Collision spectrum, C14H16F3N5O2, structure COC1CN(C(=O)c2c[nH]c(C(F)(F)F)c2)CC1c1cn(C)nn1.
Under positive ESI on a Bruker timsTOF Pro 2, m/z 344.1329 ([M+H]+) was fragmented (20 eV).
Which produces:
|m/z (Th)|Relative|ion|
|:-:|:-:|:-:|
|344.134|506|C14H17F3N5O2+|
|209.104|60|C9H13N4O2+|
|183.124|999|C8H15N4O+|
|162.017|126|C6H3F3NO+|
|126.092|61||
|124.076|30||
|123.092|51||
|108.069|36||
CCS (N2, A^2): 175.6
